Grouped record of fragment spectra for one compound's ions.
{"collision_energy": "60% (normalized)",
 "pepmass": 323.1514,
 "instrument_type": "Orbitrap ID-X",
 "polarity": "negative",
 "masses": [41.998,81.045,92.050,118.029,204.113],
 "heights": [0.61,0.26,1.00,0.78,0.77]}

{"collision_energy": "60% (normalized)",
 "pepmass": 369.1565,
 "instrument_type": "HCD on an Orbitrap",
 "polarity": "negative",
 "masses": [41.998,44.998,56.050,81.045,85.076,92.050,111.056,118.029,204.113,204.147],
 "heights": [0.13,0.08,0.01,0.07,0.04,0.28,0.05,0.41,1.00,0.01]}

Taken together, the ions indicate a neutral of 324.1587 from 323.1514 as [M-H]-, 324.1583 from 369.1565 as [M+HCOO]-.
formula: C18H20N4O2
fragments: from the [M+HCOO]- precursor, 92.050 C6H6N-; 85.076 C4H9N2-; 81.045 C4H5N2-; 41.998 CNO-
name: 1,4-Piperazinedicarboxanilide
smiles: O=C(Nc1ccccc1)N1CCN(C(=O)Nc2ccccc2)CC1
